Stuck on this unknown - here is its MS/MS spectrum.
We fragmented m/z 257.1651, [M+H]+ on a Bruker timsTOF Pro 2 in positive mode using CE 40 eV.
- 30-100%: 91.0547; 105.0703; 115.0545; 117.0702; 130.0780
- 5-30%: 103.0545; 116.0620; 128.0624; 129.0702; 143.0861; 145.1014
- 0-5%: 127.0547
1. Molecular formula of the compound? C16H20N2O
2. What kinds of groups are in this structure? secondary amine, benzene ring
3. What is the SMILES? Cc1cc(CNC2CC(C)(c3ccccc3)C2)on1
4. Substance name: 3-methyl-N-[(3-methyl-1,2-oxazol-5-yl)methyl]-3-phenylcyclobutan-1-amine
